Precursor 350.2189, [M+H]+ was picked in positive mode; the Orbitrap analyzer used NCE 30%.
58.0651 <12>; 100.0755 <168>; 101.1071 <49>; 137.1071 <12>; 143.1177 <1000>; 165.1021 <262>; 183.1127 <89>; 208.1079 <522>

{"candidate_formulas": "C17H27N5O3 (+0.7 ppm), C17H35NO2S2 (+2.0 ppm), C15H32N3O4P (-4.1 ppm); 10 CHNOPSFCl formulas within 5 ppm", "formula": "C17H27N5O3", "fragments": "208.1079 C10H14N3O2+, 165.1021 C9H13N2O+, 143.1177 C7H15N2O+", "smiles": "CCc1n[nH]c(=O)c(CNC(=O)N2CCCN(C(C)=O)CC2)c1CC"}
